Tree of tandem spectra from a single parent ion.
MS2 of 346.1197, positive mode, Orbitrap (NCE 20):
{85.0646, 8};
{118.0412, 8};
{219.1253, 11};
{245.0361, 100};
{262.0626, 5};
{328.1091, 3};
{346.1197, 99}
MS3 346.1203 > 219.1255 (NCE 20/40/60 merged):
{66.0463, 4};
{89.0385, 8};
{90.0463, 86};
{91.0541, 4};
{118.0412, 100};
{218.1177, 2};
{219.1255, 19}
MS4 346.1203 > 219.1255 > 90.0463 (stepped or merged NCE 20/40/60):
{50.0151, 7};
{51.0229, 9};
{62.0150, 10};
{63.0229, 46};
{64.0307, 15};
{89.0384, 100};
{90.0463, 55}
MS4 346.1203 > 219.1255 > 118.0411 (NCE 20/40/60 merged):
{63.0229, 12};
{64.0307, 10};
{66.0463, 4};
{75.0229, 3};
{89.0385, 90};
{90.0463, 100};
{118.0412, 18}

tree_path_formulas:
C19H21ClNO3+ -(C6H4ClO)-> C13H17NO2+ -(C6H11NO2)-> C7H6+
C19H21ClNO3+ -(C6H4ClO)-> C13H17NO2+ -(C5H11NO)-> C8H6O+
{"adduct": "[M+H]+", "formula": "C19H20ClNO3", "smiles": "c1cc(C(=O)NCC2CCCO2)ccc1COc1ccc(Cl)cc1"}
